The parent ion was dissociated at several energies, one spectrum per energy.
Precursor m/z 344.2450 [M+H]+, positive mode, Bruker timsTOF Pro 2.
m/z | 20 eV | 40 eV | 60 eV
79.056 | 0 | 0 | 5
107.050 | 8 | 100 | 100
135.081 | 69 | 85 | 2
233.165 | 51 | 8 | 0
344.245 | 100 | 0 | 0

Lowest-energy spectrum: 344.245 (C19H30N5O+) on top. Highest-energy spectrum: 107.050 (C7H7O+) on top.
Write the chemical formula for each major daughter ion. 233.165 C14H21N2O+; 135.081 C9H11O+; 107.050 C7H7O+
Anyone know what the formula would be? C19H29N5O
Canonical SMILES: CCOc1ccc(CN2CCN(Cc3nnc(CC)n3C)CC2)cc1
